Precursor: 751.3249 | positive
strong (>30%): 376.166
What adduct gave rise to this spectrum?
[2M+H]+
Chemical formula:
C22H21N3O3
Which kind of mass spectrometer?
Bruker timsTOF Pro 2
Which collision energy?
20 eV
Collision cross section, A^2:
275.2
